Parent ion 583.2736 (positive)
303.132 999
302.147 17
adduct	[2M+Na]+
formula	C14H20N2O4
fragments	303.132 C14H20N2NaO4+
instrument	Bruker timsTOF Pro 2
collision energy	20/40/60 eV combined
ccs	232.9
